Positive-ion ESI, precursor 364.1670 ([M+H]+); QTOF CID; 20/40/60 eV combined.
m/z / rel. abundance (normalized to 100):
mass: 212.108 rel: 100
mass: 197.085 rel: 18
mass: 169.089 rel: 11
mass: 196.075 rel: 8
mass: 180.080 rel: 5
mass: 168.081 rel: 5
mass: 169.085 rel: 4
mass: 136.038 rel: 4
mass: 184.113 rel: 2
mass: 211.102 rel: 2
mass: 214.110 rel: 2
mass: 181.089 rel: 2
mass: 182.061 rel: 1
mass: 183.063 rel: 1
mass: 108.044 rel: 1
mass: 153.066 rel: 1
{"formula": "C21H21N3O3", "smiles": "COc1ccc2[nH]cc(C3=CCN(C(=O)c4ccc(C)[nH]c4=O)CC3)c2c1"}
